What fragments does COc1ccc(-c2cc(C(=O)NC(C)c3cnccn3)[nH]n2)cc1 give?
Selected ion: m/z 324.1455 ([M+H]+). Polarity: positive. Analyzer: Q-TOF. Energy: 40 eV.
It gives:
[
107.061 : 24 (C6H7N2+)
146.061 : 39
173.072 : 6 (C10H9N2O+)
200.083 : 2 (C11H10N3O+)
201.067 : 100 (C11H9N2O2+)
]
